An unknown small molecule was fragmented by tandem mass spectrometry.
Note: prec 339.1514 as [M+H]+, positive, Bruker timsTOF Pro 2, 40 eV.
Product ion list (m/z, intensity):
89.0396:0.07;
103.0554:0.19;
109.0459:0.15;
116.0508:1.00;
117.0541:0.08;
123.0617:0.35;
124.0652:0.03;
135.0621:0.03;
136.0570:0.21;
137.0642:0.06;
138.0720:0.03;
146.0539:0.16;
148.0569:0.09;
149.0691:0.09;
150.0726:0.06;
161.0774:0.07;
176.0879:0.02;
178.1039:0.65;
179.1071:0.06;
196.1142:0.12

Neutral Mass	338.1431
Fragments	178.1039 C11H13FN+, 146.0539 C10H7F+, 136.0570 C8H7FN+, 123.0617 C8H8F+, 109.0459 C7H6F+
Formula	C20H19FN2O2
Groups	amide, nitrile, benzene ring, morpholine, aryl fluoride
Smiles	CC1CN(C(=O)Cc2ccc(C#N)cc2)CC(c2ccc(F)cc2)O1
